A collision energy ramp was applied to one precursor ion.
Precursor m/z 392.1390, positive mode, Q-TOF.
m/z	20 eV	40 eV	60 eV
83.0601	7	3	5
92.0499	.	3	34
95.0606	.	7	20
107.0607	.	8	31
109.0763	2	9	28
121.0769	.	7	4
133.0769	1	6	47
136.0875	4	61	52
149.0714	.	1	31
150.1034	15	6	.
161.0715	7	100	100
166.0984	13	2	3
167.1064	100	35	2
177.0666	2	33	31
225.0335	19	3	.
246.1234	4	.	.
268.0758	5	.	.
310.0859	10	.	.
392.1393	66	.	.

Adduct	[M+H]+
Fragments	166.0984 C8H12N3O+; 161.0715 C9H9N2O+; 150.1034 C8H12N3+; 149.0714 C8H9N2O+; 136.0875 C7H10N3+; 133.0769 C8H9N2+; 109.0763 C6H9N2+; 107.0607 C6H7N2+
Formula	C17H21N5O4S
Smiles	Cn1cc(C2CN(S(=O)(=O)c3ccc4c(c3)n(C)c(=O)n4C)CCO2)cn1
